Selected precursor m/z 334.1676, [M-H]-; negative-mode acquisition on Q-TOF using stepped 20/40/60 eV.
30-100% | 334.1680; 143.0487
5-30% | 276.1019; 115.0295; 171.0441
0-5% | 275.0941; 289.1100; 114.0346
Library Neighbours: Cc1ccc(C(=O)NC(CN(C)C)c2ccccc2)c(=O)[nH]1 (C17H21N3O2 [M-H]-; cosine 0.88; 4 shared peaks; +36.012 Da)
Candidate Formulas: C19H21N5O (+0.8 ppm), C11H25N7O3S (+2.7 ppm), C11H25F4N5S (-5.4 ppm), C13H25F4NO4 (+8.7 ppm), C19H26FNOS (+8.8 ppm); 28 CHNOPSFCl formulas within 10 ppm
Formula: C19H21N5O
Fragments: 276.1019 C16H12N4O-; 171.0441 C9H5N3O-
Rdbe: 12
Smiles: CN(C)CC(NC(=O)c1ccc(-c2ncn[nH]2)cc1)c1ccccc1
